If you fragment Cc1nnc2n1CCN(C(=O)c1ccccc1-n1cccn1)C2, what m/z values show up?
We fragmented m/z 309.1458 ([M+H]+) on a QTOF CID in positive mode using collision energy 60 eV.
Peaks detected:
89.039	505
102.034	224
116.050	999
130.029	243
144.045	336
145.041	395
153.045	163
171.056	985
